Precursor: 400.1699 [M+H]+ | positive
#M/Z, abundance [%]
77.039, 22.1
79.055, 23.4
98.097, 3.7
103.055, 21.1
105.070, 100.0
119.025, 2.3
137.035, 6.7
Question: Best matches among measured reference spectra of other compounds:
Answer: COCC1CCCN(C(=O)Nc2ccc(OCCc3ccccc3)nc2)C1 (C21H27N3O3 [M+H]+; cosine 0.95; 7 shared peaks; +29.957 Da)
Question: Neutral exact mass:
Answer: 399.1617
Question: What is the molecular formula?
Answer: C21H25N3O3S
Question: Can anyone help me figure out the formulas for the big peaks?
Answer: 137.035 C6H5N2O2+, 105.070 C8H9+, 103.055 C8H7+, 79.055 C6H7+, 77.039 C6H5+
Question: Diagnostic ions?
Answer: 77.039 = phenyl
Question: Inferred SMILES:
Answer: O=C(Nc1ccc(OCCc2ccccc2)nc1)N1CCC2CCC(C1)S2=O
Question: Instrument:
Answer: Bruker timsTOF Pro 2
Question: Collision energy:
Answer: 60 eV
Question: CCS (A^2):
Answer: 197.1
